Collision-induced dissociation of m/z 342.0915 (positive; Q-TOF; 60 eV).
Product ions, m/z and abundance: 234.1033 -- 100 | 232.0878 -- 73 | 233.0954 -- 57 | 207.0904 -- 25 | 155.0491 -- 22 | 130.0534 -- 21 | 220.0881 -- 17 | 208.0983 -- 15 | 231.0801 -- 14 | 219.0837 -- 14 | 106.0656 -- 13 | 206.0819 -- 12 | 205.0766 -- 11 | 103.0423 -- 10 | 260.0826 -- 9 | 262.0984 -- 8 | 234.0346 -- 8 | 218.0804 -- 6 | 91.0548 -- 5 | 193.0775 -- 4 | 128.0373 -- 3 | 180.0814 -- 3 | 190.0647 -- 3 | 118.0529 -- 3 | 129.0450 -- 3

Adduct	[M+H]+
Diagnostic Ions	91.0548 = benzyl/tropylium
Formula	C17H15N3O3S
Smiles	CS(=O)(=O)c1ccc2ncnc(Nc3ccc4c(c3)COC4)c2c1
Name	N-(1,3-dihydro-2-benzofuran-5-yl)-6-methanesulfonylquinazolin-4-amine
